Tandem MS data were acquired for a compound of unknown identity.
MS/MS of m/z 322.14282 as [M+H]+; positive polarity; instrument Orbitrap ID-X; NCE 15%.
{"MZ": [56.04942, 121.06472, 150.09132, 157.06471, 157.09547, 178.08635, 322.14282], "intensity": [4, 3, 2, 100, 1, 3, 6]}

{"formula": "C20H19NO3", "groups": "amide; benzene ring; furan", "smiles": "o1ccc(-c2ccc(CNC(=O)C(C)Oc3ccccc3)cc2)c1"}
